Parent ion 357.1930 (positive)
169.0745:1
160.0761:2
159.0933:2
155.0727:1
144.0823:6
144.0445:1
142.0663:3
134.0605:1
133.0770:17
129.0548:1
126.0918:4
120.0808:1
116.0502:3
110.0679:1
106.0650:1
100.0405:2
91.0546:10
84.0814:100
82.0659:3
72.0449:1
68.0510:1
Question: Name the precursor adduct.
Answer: [M+H]+
Question: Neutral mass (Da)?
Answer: 356.1848
Question: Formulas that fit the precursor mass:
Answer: C19H24N4O3 (+2.5 ppm), C15H28F3N2O2P (+4.7 ppm), C14H30F2N4S2 (-6.4 ppm); 48 CHNOPSFCl formulas within 10 ppm
Question: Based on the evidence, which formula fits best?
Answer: C19H24N4O3
Question: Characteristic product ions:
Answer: 84.0814 = tetrahydropyridinium (piperidine type)
Question: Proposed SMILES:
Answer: CC(=O)N1CCC(NC(=O)CCc2nc(-c3ccc(C)cc3)no2)CC1
Question: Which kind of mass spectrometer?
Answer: Bruker timsTOF Pro 2
Question: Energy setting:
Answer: 60 eV
Question: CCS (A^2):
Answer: 180.3
